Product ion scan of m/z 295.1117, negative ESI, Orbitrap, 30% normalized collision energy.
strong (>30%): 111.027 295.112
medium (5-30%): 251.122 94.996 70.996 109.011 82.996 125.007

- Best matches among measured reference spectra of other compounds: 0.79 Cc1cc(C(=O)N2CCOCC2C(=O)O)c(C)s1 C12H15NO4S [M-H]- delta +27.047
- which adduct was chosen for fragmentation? [M-H]-
- What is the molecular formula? C14H20N2O3S
- Which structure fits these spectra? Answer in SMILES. CCc1ccc(C(=O)N2CCCN(CC(=O)O)CC2)s1
